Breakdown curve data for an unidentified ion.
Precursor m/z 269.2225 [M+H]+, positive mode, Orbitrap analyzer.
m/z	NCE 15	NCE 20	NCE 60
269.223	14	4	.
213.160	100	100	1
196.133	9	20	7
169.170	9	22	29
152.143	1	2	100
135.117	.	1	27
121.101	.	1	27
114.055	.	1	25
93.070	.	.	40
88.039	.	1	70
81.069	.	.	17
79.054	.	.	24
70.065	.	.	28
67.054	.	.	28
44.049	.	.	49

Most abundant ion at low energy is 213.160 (C11H21N2O2+); at high energy it is 152.143 (C10H18N+).
1. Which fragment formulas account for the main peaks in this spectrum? 213.160 C11H21N2O2+, 196.133 C11H18NO2+, 169.170 C10H21N2+, 152.143 C10H18N+, 135.117 C10H15+, 121.101 C9H13+, 114.055 C5H8NO2+, 93.070 C7H9+
2. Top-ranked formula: C15H28N2O2
3. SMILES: CC(C)(C)OC(=O)N1CCCC2(CCCC(N)C2)C1
